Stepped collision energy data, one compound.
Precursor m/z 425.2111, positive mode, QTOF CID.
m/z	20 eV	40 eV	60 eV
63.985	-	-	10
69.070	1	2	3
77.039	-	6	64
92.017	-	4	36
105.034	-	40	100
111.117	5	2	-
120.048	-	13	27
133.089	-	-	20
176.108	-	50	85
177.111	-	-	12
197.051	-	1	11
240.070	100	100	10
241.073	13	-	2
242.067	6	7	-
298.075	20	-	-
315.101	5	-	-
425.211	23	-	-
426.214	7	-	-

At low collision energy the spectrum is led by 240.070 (C11H14NO3S+); at high energy, 105.034 (C7H5O+) takes over.
adduct	[M+H]+
fragments	298.075 C13H16NO5S+, 240.070 C11H14NO3S+, 197.051 C9H11NO2S+, 176.108 C11H14NO+, 133.089 C9H11N+, 120.048 C4H10NOS+, 105.034 C7H5O+, 92.017 C2H6NOS+
formula	C21H32N2O5S
smiles	CCN(CC)S(=O)(=O)c1ccc(C(=O)OCC(=O)NC2CCCC(C)C2C)cc1
